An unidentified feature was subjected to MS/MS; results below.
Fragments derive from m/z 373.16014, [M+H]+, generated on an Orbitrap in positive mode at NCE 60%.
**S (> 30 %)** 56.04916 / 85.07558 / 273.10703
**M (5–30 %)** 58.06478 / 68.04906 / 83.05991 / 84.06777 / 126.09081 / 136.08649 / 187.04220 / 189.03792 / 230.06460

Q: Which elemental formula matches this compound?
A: C15H19F3N6O2
Q: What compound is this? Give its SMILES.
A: n12nc(N3CCN(C(=O)OC(C)(C)C)CC3)ccc1nnc2C(F)(F)F
Q: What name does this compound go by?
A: tert-butyl 4-[3-(trifluoromethyl)-[1,2,4]triazolo[4,3-b]pyridazin-6-yl]piperazine-1-carboxylate
